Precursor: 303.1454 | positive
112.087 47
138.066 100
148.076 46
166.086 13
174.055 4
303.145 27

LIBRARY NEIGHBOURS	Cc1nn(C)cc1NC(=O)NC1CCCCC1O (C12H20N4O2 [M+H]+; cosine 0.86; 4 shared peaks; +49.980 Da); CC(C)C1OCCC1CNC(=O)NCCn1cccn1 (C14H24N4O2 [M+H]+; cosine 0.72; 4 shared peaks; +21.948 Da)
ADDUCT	[M+H]+
CANDIDATE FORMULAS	C15H18N4O3 (+0.8 ppm), C13H20F2N4S (+1.5 ppm), C12H19FN4O4 (-3.0 ppm), C9H19N8O2P (+4.2 ppm); 16 CHNOPSFCl formulas within 5 ppm
FORMULA	C15H18N4O3
FRAGMENTS	174.055 C10H8NO2+, 166.086 C9H12NO2+, 148.076 C9H10NO+, 138.066 C6H8N3O+, 112.087 C5H10N3+
GROUPS	carboxylic acid; urea; benzene ring; pyrazole
SMILES	O=C(O)CCc1cccc(NC(=O)Nc2ccn(CC)n2)c1
INSTRUMENT	Orbitrap ID-X
COLLISION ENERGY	NCE 20
